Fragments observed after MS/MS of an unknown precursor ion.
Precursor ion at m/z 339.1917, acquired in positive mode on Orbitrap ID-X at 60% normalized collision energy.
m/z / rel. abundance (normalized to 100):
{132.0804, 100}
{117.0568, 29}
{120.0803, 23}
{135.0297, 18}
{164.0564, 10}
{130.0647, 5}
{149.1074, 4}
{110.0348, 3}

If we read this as [M+H]+, the neutral should be 339.1917 - 1.0073 = 338.1844 Da.
Only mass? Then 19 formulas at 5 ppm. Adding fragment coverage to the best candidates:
C17H26N2O5 +0.7 ppm, 82%
C18H30N2S2 -1.8 ppm, 82%
C18H22N6O -3.2 ppm, 98%
C18H27FN2OS +4.8 ppm, 82%
m/z 135.0297 is explained by C18H22N6O as C5H3N4O+; no subformula of C17H26N2O5 matches it.
In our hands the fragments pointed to C18H22N6O: -3.2 ppm, RDBE 11.
The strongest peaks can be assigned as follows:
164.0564 C6H6N5O+, loss of C12H17N
149.1074 C9H13N2+, loss of C9H10N4O
135.0297 C5H3N4O+, loss of C13H20N2
132.0804 C9H10N+, loss of C9H13N5O
130.0647 C9H8N+, loss of C9H15N5O
120.0803 C8H10N+, loss of C10H13N5O
117.0568 C8H7N+, loss of C10H16N5O
Fragments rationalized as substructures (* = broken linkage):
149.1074 *N1CCC(c2ccccn2)C1
135.0297 *c1nc2c(cnn2*)c(=O)[nH]1
132.0804 *CCC(C*)c1ccccn1
130.0647 *CCC(C*)c1ccccn1
Best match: CC(C)(C)n1ncc2c(=O)[nH]c(N3CCC(c4ccccn4)C3)nc21 [C18H22N6O]
